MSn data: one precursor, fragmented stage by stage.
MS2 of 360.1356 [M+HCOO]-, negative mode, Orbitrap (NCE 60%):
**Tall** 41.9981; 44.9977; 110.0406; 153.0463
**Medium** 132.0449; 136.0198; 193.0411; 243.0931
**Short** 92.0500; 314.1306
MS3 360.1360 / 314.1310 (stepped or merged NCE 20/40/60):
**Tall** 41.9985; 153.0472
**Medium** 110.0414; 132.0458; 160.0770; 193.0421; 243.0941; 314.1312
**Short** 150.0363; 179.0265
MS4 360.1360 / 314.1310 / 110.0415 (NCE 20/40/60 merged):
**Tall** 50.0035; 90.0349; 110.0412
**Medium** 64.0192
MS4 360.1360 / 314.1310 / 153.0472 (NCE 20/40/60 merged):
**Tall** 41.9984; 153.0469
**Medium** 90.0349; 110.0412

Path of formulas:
C18H19FN3O4-, minus CH2O2 gives C17H17FN3O2-, minus C11H12N2O2 gives C6H5FN-
C18H19FN3O4-, minus CH2O2 gives C17H17FN3O2-, minus C10H11NO gives C7H6FN2O-
MolecularFormula: C17H18FN3O2. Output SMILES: C(=O)(CN(CC)c1ccccc1)Nc1ccc(F)c(C(N)=O)c1.
